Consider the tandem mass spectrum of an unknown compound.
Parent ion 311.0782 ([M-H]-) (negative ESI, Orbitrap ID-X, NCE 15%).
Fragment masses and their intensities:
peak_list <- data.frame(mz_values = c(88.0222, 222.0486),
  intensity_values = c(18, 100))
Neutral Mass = 312.0856
Precursor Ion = C13H13F2N4OS-
Formula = C13H14F2N4OS
Groups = alcohol; benzene ring; aryl fluoride
Smiles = CC(C(N)=S)C(O)(Cn1cncn1)c1cc(F)ccc1F
